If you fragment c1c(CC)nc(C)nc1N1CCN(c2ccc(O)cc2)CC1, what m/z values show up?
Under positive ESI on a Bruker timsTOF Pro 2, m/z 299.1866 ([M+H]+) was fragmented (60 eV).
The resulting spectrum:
77.039	323	C6H5+
80.050	316	C5H6N+
93.034	281	C6H5O+
97.076	468
106.065	513	C7H8N+
107.049	441	C7H7O+
107.062	382	C6H7N2+
108.068	552	C6H8N2+
116.050	465	C8H6N+
117.057	274	C8H7N+
120.045	467	C7H6NO+
122.084	402	C7H10N2+
123.091	999	C7H11N2+
133.052	257
134.061	266	C8H8NO+
136.100	377	C8H12N2+
137.107	575	C8H13N2+
149.096	346	C10H13O+
150.103	530	C8H12N3+
164.119	629	C9H14N3+
CCS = 180.4
